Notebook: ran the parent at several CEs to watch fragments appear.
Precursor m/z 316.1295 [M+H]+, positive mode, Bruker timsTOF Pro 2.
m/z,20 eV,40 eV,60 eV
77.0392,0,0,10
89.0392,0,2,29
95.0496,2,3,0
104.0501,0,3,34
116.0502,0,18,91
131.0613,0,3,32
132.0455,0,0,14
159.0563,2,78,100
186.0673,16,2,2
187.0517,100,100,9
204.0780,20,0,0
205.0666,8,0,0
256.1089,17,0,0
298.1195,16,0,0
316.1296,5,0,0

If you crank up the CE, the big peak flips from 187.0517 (C10H7N2O2+) to 159.0563 (C9H7N2O+).
{"formula": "C16H17N3O4", "smiles": "O=C(O)CC1(NC(=O)c2cccc(-n3cc[nH]c3=O)c2)CCC1"}
